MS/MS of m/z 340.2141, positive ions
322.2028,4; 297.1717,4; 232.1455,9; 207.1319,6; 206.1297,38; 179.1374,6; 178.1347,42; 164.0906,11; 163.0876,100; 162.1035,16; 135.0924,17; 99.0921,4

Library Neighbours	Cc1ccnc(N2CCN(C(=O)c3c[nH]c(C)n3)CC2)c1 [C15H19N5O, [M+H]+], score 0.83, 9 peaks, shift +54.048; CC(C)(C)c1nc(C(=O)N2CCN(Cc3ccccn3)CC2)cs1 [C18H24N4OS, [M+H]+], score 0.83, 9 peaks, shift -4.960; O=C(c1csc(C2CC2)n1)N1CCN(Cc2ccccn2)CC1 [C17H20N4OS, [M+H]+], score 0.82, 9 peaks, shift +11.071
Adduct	[M+H]+
Formula	C19H25N5O
Precursor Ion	C19H26N5O+
Smiles	C(=O)(c1[nH]nc2c1CC(C)CC2)N1CCN(Cc2ccccn2)CC1
Instrument	Bruker timsTOF Pro 2
Collision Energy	40 eV
Ccs	190.3
